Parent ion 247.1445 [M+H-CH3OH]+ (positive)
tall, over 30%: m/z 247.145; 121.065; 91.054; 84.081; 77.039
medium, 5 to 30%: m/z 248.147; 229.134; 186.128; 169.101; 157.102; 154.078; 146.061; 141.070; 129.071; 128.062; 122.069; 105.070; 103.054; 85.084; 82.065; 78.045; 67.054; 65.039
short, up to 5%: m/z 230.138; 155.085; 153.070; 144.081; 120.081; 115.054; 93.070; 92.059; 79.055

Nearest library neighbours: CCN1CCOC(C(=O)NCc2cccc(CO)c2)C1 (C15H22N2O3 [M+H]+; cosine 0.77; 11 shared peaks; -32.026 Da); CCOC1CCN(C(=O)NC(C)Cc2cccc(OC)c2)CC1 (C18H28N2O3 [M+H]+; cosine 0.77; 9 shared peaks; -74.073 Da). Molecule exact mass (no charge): 278.1630. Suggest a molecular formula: C15H22N2O3. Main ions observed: 229.134 C14H17N2O+, 121.065 C8H9O+, 105.070 C8H9+, 91.054 C7H7+, 84.081 C5H10N+, 82.065 C5H8N+, 77.039 C6H5+, 67.054 C5H7+. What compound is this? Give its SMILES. COC1(CNC(=O)NCc2cccc(CO)c2)CCC1. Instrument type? Bruker timsTOF Pro 2. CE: 20/40/60 eV combined. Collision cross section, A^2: 156.6.
